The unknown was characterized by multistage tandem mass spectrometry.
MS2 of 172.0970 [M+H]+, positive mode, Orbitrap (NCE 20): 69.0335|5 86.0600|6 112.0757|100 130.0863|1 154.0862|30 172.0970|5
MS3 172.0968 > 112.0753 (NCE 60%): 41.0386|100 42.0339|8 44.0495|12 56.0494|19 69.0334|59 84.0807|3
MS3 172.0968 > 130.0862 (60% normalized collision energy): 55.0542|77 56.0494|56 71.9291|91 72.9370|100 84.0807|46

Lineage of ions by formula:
C8H14NO3+ -(C2H4O2)-> C6H10NO+
C8H14NO3+ -(C2H2O)-> C6H12NO2+
FORMULA	C8H13NO3
SMILES	CC(CC(=O)O)N1CCCC1=O
